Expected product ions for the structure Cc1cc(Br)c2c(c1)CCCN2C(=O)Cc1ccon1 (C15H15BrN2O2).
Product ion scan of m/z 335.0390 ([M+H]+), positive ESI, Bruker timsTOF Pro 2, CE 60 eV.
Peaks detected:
82.0296: 13 [C4H4NO+],
91.0546: 2 [C7H7+],
118.0663: 15,
119.0737: 12,
130.0656: 4,
131.0741: 4,
132.0814: 7,
144.0813: 6 [C10H10N+],
146.0969: 9 [C10H12N+],
147.1040: 5 [C10H13N+],
174.0921: 4 [C11H12NO+],
197.9919: 100 [C8H9BrN+],
224.0075: 6 [C10H11BrN+],
226.0228: 4 [C10H13BrN+]
CCS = 163.3
